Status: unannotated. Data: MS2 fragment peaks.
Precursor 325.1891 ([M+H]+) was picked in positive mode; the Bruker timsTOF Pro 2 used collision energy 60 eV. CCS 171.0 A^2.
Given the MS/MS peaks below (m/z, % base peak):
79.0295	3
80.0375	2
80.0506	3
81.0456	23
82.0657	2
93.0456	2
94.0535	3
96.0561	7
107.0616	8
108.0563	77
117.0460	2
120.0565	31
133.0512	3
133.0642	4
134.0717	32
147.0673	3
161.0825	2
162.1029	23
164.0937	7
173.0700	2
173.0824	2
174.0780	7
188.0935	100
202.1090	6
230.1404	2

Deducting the [M+H]+ adduct from the precursor gives 325.1891 - 1.0073 = 324.1818 Da.
Within 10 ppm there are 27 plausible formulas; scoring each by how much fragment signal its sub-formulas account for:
C13H21FN8O -1.3 ppm, 100%
C16H20N8 +2.3 ppm, 100%
C15H25ClN6 -3.4 ppm, 67%
C15H24N4O4 +6.4 ppm, 99%
C13H24N8S -8.1 ppm, 100%
Coverage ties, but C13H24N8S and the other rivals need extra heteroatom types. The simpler C16H20N8 is right (+2.3 ppm; RDBE 11).
Identify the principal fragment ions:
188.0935 C9H10N5+, loss of C7H11N3
134.0717 C7H8N3+, loss of C9H13N5
120.0565 C6H6N3+, loss of C10H15N5
108.0563 C5H6N3+, loss of C11H15N5
81.0456 C4H5N2+, loss of C12H16N6
Pieces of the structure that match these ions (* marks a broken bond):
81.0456 *c1cccnn1
Record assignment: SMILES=CN(c1ncnc2c1cnn2C)C1CCCN(c2cccnn2)C1; formula=C16H20N8
